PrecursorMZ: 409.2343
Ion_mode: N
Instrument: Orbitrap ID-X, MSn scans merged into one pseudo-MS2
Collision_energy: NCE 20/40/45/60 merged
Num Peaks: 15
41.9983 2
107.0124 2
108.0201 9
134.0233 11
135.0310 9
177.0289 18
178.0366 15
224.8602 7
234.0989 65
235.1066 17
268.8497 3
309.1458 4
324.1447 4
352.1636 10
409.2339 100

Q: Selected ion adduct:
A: [M-H]-
Q: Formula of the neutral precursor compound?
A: C22H30N6O2
Q: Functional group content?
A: lactam, tertiary amine, benzene ring, pyrrolidine, pyrimidine
Q: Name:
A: Vesatolimod
Q: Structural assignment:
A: CCCCOc1nc(N)c2c(n1)N(Cc1cccc(CN3CCCC3)c1)CC(=O)N2
